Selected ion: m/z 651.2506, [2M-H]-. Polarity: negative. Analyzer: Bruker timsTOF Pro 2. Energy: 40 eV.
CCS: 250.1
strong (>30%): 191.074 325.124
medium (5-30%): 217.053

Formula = C16H15FN6O
Fragments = 217.053 C10H6FN4O-, 191.074 C9H8FN4-
Smiles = c1cnccc1CNC(=O)NCc1nc(-c2ccc(F)cc2)n[nH]1
